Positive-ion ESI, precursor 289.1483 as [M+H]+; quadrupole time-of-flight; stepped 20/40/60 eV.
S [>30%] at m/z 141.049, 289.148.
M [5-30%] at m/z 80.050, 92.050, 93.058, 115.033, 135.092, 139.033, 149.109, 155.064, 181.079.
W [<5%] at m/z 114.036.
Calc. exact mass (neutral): 288.1409. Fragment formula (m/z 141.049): C6H9N2S+. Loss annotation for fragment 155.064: C8H10N2. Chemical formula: C15H20N4S. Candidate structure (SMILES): Cc1csc(N2CCN(Cc3ccccn3)CC2C)n1.
